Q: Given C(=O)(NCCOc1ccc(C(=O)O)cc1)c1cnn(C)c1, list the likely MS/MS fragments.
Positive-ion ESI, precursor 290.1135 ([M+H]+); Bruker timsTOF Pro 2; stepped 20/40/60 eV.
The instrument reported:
large [over 30%]: 109.0398
medium [5 to 30%]: 121.0285 152.0822
small [up to 5%]: 82.0283 164.0708
